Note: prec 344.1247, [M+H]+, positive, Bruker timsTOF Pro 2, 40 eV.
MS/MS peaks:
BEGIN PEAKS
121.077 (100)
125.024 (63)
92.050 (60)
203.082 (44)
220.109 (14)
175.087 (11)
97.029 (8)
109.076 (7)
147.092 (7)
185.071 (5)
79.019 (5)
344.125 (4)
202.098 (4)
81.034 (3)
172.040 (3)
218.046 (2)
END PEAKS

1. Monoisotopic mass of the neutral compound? 343.1168
2. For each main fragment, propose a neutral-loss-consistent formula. 220.109 C11H14N3O2+, 203.082 C11H11N2O2+, 125.024 C6H5O3+, 121.077 C7H9N2+, 92.050 C6H6N+
3. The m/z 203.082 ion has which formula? C11H11N2O2+
4. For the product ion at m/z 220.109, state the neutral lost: C6H4O3
5. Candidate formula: C17H17N3O5
6. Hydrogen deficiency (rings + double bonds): 11
7. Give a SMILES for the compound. c1cc(C(=O)O)oc1CNC(=O)C1CC(=O)N(Cc2ccccn2)C1
8. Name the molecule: 5-[({5-oxo-1-[(pyridin-2-yl)methyl]pyrrolidin-3-yl}formamido)methyl]furan-2-carboxylic acid
